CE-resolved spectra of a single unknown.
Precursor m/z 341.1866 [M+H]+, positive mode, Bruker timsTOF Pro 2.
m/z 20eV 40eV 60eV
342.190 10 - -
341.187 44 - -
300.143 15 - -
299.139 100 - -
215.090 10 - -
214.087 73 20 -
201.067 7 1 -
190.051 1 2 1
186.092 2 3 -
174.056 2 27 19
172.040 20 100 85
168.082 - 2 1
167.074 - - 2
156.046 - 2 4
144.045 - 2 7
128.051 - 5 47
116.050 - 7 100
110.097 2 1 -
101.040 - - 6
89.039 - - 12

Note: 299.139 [C17H19N2O3+] is the top peak at low CE, replaced by 116.050 [C8H6N+] once the energy is high.
- MS2 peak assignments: 299.139 C17H19N2O3+, 214.087 C13H12NO2+, 174.056 C10H8NO2+, 172.040 C10H6NO2+, 128.051 C9H6N+, 116.050 C8H6N+
- What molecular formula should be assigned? C20H24N2O3
- Compound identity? rac-3-[(3aR,7aS)-octahydrofuro[3,2-c]pyridine-5-carbonyl]-2-propoxyquinoline
- Propose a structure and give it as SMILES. O=C(c1cc2ccccc2nc1OCCC)N1CCC2OCCC2C1
